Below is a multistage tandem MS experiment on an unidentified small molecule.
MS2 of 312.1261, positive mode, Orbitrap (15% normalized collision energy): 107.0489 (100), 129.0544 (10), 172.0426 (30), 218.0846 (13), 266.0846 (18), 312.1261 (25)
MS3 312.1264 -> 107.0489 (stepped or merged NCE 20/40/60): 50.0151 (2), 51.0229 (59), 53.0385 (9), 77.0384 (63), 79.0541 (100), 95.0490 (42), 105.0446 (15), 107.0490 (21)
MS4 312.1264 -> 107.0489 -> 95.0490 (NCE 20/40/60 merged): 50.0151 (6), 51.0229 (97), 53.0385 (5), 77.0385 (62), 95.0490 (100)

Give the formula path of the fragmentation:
C15H22NO4S+ -(C8H15NO3S)-> C7H7O+ -(C)-> C6H7O+
1. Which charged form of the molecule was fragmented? [M+H]+
2. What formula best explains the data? C15H21NO4S
3. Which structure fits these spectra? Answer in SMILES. CCOC(=O)CCC(=O)N1CCSC(c2ccco2)CC1
